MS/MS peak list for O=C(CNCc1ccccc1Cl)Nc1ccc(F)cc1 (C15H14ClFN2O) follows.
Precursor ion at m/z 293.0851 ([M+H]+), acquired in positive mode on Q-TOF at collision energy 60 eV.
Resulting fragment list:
125.0162 100
99.0002 17
90.0466 15
89.0391 35
CCS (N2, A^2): 166.6
